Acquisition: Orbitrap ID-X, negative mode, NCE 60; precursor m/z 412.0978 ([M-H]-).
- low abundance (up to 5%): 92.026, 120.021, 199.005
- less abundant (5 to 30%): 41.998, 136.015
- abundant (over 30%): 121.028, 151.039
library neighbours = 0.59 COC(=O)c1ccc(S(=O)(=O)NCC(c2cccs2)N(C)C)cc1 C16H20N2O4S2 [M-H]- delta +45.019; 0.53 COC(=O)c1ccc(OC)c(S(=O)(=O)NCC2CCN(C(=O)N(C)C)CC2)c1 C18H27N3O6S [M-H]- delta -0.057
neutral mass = 413.1045
candidate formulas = C20H19N3O5S (+1.3 ppm), C17H20FN3O6S (-1.5 ppm), C17H26ClF2NO2S2 (-2.6 ppm), C11H26Cl2FN5O4S (-3.8 ppm); 98 CHNOPSFCl formulas within 5 ppm
formula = C20H19N3O5S
smiles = c1ccc(Cc2nc(C3CC3)no2)c(NS(=O)(=O)c2ccc(C(=O)OC)cc2)c1
